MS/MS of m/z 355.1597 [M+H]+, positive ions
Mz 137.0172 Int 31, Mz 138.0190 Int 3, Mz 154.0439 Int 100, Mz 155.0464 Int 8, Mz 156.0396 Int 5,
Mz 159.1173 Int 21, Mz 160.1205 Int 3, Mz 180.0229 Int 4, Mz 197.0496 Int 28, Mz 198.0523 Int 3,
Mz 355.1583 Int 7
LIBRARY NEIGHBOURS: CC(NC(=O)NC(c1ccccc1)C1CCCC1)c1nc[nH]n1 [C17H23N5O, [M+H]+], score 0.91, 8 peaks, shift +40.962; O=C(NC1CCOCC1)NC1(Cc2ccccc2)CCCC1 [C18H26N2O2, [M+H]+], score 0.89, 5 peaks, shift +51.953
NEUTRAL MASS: 354.1514
FORMULA: C19H22N4OS
PRECURSOR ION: C19H23N4OS+
FRAGMENTS: 197.0496 C7H9N4OS+, 180.0229 C7H6N3OS+, 159.1173 C12H15+, 154.0439 C6H8N3S+, 137.0172 C6H5N2S+
SMILES: CC1(C)CCC(NC(=O)NCc2cn3ccsc3n2)c2ccccc21
INSTRUMENT: Bruker timsTOF Pro 2
COLLISION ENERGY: 20 eV
CCS: 190.4
